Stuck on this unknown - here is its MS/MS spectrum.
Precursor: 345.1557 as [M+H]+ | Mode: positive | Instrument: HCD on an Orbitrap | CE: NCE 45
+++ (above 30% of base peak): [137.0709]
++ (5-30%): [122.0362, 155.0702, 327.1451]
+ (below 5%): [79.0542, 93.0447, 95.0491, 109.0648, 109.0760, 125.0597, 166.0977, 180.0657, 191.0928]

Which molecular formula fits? C17H20N4O4
Structure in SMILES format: COc1cc(NC(=O)c2cc(N3CCOCC3)ncn2)cc(OC)c1
